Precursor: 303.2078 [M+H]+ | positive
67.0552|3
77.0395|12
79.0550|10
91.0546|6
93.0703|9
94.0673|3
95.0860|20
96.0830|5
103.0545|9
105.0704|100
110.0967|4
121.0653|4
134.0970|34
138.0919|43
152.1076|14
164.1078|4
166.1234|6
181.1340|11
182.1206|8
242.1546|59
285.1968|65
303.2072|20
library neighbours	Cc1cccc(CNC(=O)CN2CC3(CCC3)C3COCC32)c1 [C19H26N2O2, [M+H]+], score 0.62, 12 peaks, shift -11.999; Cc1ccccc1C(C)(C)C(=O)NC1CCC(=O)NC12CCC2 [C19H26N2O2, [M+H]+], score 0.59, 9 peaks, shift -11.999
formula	C18H26N2O2
fragments	285.1968 C18H25N2O+; 242.1546 C16H20NO+; 105.0704 C8H9+
groups	amide; alcohol; tertiary amine; benzene ring; piperidine
smiles	C(=O)(NC(C)c1ccccc1)C1(C2(O)CCN(C)CC2)CC1
instrument	Bruker timsTOF Pro 2
collision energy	stepped 20/40/60 eV
ccs	171.7
